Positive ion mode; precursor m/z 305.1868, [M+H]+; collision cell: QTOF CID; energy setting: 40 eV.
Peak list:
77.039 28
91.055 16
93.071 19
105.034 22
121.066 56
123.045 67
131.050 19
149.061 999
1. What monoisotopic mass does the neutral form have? 304.1787
2. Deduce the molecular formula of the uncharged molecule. C17H24N2O3
3. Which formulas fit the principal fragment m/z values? 149.061 C9H9O2+, 123.045 C7H7O2+, 121.066 C8H9O+
4. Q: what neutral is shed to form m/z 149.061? C8H16N2O
5. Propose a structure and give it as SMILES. c12cc(CNCC3CN(C4CC4)CCO3)ccc1OCCO2
6. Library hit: [(4-cyclopropylmorpholin-2-yl)methyl][(2,3-dihydro-1,4-benzodioxin-6-yl)methyl]amine
